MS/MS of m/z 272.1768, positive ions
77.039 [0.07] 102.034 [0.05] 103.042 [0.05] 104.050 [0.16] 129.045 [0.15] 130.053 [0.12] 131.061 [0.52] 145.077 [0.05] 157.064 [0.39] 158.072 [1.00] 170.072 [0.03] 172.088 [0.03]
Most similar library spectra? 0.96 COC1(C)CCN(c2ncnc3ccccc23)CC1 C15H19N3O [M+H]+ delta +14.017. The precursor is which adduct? [M+H]+. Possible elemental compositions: C13H22FN3O2 (-0.3 ppm), C16H21N3O (+3.9 ppm), C11H21F4N3 (+8.7 ppm); 9 CHNOPSFCl formulas within 10 ppm. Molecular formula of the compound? C16H21N3O. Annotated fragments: 172.088 C10H10N3+; 158.072 C9H8N3+; 131.061 C8H7N2+; 130.053 C8H6N2+; 129.045 C8H5N2+; 77.039 C6H5+. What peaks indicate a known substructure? 77.039 = phenyl. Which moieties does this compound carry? benzene ring, piperidine, pyrimidine. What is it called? 4-(4-ethoxy-4-methylpiperidin-1-yl)quinazoline. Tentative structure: C1CN(c2ncnc3ccccc23)CCC1(C)OCC. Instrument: Bruker timsTOF Pro 2. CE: 60 eV. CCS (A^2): 164.7.
